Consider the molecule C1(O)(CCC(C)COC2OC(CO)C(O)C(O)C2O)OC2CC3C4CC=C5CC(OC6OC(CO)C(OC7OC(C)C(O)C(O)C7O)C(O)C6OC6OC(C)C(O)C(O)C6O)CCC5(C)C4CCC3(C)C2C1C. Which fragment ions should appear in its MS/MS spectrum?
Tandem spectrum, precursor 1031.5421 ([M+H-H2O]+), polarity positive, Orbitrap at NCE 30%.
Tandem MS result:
85.0280 100
253.1951 66
129.0543 56
71.0488 41
271.2058 31
147.0650 19
109.0646 15
111.0437 12
115.0751 12
69.0695 12
127.0386 10
157.1008 10
109.1009 9
83.0488 8
167.1064 7
239.0918 7
159.1168 6
147.1165 6
97.0281 5
145.0494 5
